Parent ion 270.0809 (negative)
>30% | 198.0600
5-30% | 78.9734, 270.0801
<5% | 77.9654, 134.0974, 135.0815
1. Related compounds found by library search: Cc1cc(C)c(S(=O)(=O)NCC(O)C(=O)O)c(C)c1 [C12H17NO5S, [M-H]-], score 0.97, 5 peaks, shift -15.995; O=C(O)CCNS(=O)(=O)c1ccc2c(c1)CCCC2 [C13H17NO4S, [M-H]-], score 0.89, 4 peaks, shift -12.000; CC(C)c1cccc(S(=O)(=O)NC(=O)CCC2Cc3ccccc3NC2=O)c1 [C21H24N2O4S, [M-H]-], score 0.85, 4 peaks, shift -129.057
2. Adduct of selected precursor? [M-H]-
3. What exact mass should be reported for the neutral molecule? 271.0878
4. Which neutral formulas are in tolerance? C12H17NO4S (+1.3 ppm), C13H18FNS2 (+6.3 ppm), C10H20ClFNO2P (-8.3 ppm), C12H14FNO5 (+9.5 ppm); 23 CHNOPSFCl formulas within 10 ppm
5. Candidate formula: C12H17NO4S
6. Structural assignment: Cc1cc(C)c(S(=O)(=O)NCCC(=O)O)c(C)c1
7. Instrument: Bruker timsTOF Pro 2
8. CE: 20/40/60 eV combined
9. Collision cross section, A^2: 160.8
